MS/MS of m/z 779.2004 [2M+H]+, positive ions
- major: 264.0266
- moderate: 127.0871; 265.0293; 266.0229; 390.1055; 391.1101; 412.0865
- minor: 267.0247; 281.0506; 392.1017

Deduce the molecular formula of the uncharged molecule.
C17H19N5O2S2
Annotation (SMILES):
Cc1ccccc1Nc1nnc(SCC(=O)Nc2cc(C(C)C)no2)s1
Instrument:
Bruker timsTOF Pro 2
Which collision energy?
40 eV
Collision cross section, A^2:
263.5
